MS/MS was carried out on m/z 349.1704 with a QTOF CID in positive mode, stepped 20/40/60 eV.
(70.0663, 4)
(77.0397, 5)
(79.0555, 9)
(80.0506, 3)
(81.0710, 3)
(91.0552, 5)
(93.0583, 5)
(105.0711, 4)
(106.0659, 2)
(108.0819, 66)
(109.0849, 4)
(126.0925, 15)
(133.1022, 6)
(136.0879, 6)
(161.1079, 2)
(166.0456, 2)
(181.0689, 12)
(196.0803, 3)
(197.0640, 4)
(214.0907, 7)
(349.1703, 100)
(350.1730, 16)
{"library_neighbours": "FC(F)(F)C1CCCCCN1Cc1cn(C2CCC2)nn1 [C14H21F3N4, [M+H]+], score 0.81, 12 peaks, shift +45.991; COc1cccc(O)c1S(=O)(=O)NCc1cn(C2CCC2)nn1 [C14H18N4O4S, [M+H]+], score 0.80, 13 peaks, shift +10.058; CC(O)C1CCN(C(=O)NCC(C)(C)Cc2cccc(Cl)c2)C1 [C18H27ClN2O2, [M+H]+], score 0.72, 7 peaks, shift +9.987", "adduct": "[M+H]+", "candidate_formulas": "C14H22F6N2O (-1.5 ppm), C17H24N4O2S (+3.2 ppm), C13H24N4O7 (-4.0 ppm), C14H28ClF3N2S (+5.0 ppm), C21H26ClFO (-7.2 ppm); 53 CHNOPSFCl formulas within 10 ppm", "formula": "C17H24N4O2S", "rdbe": "8", "smiles": "c1(S(=O)(=O)NCc2cn(C3CCC3)nn2)ccc(C(C)(C)C)cc1"}
